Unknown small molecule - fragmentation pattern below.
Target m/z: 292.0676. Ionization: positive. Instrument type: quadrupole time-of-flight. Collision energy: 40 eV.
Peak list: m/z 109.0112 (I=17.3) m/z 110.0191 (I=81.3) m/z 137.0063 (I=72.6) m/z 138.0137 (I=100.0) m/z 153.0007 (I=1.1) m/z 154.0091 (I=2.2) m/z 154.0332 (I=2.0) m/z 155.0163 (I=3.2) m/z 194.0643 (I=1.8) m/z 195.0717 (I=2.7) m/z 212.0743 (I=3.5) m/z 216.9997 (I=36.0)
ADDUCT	[M+H]+
FORMULA	C11H17NO4S2
SMILES	Cc1sc(C(=O)NCC(C)O)cc1CS(C)(=O)=O
